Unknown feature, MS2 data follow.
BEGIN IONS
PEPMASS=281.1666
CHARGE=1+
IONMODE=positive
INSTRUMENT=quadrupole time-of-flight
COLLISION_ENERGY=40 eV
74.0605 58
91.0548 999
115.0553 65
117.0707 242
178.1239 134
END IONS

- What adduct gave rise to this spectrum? [M+H]+
- Candidate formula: C15H21FN2O2
- Structure, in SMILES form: O=C(NCCCF)N1CCOC(Cc2ccccc2)C1
